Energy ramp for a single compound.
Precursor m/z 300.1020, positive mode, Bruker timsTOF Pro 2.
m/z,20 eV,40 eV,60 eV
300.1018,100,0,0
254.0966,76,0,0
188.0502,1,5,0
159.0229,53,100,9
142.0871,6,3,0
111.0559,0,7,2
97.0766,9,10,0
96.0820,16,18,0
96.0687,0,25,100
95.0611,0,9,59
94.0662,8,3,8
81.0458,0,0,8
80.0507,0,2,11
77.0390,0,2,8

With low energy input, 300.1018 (C12H18N3O4S+) is the prominent product ion; with high energy input, 96.0687 (C5H8N2+) is.
adduct	[M+H]+
fragments	254.0966 C11H16N3O2S+; 159.0229 C5H7N2O2S+; 96.0820 C6H10N+; 96.0687 C5H8N2+; 95.0611 C5H7N2+; 80.0507 C5H6N+
formula	C12H17N3O4S
smiles	Cc1n[nH]c(C)c1S(=O)(=O)N1CC2(CCC2)C1C(=O)O
